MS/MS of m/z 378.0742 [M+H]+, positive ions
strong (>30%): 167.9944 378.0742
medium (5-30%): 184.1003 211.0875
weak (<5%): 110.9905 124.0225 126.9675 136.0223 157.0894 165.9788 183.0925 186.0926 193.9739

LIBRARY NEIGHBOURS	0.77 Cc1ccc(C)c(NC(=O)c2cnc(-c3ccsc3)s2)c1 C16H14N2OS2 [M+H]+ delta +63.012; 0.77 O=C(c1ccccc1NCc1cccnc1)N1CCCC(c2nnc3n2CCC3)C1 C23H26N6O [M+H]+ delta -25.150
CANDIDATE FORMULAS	C12H11F4N7OS (-3.4 ppm), C20H15N3OS2 (+3.4 ppm), C13H16ClF4NO5 (+4.3 ppm); 153 CHNOPSFCl formulas within 10 ppm
FORMULA	C20H15N3OS2
PRECURSOR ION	C20H16N3OS2+
FRAGMENTS	211.0875 C13H11N2O+, 184.1003 C12H12N2+, 167.9944 C7H6NS2+
SMILES	Cc1ccc(-c2cccnc2)cc1NC(=O)c1cnc(-c2ccsc2)s1
INSTRUMENT	Bruker timsTOF Pro 2
COLLISION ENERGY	40 eV
